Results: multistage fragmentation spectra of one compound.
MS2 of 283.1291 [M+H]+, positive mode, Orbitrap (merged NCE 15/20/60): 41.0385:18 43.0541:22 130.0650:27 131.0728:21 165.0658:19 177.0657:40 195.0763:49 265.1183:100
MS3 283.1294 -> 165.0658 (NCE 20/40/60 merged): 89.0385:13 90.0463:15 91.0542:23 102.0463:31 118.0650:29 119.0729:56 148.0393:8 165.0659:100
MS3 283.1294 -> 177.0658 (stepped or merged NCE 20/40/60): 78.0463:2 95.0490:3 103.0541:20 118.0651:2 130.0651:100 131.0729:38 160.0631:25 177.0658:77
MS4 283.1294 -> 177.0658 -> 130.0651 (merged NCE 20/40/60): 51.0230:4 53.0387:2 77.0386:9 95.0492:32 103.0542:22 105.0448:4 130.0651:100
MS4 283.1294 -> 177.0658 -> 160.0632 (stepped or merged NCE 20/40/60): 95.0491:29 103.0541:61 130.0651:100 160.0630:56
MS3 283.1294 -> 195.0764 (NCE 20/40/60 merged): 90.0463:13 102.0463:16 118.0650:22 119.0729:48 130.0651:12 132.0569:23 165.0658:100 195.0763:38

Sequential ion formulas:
C13H19N2O5+ -(C5H10O3)-> C8H9N2O2+
C13H19N2O5+ -(C4H10O3)-> C9H9N2O2+ -(HNO2)-> C9H8N+
C13H19N2O5+ -(C4H10O3)-> C9H9N2O2+ -(HO)-> C9H8N2O+
C13H19N2O5+ -(C4H8O2)-> C9H11N2O3+
1. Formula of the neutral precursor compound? C13H18N2O5
2. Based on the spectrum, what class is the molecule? Benzenoids / Benzene and substituted derivatives
3. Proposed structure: CC(C)C(=O)NC(CO)C(O)c1ccc([N+](=O)[O-])cc1
4. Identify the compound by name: Corynecin III
